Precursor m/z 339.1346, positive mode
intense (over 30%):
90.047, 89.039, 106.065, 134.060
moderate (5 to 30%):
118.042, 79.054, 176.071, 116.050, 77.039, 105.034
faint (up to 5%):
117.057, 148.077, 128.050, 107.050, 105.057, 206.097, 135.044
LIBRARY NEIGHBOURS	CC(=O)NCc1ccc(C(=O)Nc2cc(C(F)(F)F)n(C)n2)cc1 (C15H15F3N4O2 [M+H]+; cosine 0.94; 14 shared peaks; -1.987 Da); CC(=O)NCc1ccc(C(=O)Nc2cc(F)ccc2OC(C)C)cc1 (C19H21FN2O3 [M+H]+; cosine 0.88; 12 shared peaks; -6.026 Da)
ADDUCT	[M+H]+
FORMULA	C19H18N2O4
DIAGNOSTIC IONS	105.034 = benzoyl; 77.039 = phenyl
SMILES	CC(=O)NCc1ccc(C(=O)N2CCc3cc(C(=O)O)ccc32)cc1
NAME	1-[4-(acetamidomethyl)benzoyl]-2,3-dihydro-1H-indole-5-carboxylic acid
INSTRUMENT	Bruker timsTOF Pro 2
COLLISION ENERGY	60 eV
CCS	186.6
